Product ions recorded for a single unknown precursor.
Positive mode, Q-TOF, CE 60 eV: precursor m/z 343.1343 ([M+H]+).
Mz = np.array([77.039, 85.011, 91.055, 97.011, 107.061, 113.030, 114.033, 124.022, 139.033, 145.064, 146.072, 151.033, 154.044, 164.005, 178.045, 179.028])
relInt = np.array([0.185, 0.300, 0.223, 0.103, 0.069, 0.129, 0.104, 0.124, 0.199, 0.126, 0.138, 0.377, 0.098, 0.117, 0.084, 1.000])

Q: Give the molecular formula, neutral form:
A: C16H18N6OS
Q: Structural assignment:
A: C#CCCC1(CCNC(=O)c2cnn(-c3nc(CC)cs3)c2)N=N1
Q: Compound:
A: N-{2-[3-(but-3-yn-1-yl)-3H-diazirin-3-yl]ethyl}-1-(4-ethyl-1,3-thiazol-2-yl)-1H-pyrazole-4-carboxamide
